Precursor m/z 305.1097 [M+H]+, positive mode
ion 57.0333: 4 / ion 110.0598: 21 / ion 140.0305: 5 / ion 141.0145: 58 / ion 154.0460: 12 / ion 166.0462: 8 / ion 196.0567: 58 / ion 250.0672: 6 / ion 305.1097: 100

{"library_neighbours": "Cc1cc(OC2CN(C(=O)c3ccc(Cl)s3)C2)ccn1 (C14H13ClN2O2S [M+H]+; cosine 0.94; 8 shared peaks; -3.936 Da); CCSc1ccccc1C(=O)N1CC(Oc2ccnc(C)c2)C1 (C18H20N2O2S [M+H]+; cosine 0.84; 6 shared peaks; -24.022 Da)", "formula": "C16H14F2N2O2", "fragments": "196.0567 C10H8F2NO+; 166.0462 C9H6F2N+; 154.0460 C8H6F2N+; 141.0145 C7H3F2O+; 110.0598 C6H8NO+", "rdbe": "10", "instrument": "Orbitrap ID-X", "collision_energy": "NCE 20"}
